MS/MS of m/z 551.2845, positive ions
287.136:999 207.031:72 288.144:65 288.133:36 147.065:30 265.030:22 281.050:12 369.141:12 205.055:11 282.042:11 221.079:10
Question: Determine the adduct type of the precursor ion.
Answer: [2M+Na]+
Question: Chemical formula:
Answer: C14H20N2O3
Question: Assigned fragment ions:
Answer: 287.136 C14H20N2NaO3+
Question: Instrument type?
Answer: Bruker timsTOF Pro 2
Question: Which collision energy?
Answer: 60 eV
Question: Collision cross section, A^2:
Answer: 222.7
